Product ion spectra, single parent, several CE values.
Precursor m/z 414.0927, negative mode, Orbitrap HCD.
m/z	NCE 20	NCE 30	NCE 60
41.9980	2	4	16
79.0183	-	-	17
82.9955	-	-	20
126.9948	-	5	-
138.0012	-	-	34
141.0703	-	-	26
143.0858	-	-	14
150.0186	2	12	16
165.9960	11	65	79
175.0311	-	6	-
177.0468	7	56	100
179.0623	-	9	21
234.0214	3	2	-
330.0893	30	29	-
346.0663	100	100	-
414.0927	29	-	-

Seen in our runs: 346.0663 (C18H17ClNO2S-) tops the low-energy scan, 177.0468 (C11H10Cl-) tops the high-energy scan.
Question: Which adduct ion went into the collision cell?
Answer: [M-H]-
Question: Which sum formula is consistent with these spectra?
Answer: C22H22ClNO3S
Question: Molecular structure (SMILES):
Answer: O=C(NCC(O)(c1ccsc1)c1ccco1)C1(c2ccc(Cl)cc2)CCCC1
